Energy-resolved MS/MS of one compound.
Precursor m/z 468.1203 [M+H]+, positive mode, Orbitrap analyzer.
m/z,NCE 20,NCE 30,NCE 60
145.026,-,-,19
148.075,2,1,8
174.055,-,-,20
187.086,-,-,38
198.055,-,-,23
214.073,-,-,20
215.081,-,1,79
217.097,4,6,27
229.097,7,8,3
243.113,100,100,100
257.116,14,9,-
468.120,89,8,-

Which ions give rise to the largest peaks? 243.113 C14H15N2O2+, 217.097 C12H13N2O2+, 215.081 C12H11N2O2+, 214.073 C12H10N2O2+, 187.086 C11H11N2O+, 145.026 C7H4F3+
What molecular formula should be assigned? C21H20F3N3O4S
2D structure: CCOc1ccc(-c2ccc(=O)n(CCNS(=O)(=O)c3ccccc3C(F)(F)F)n2)cc1
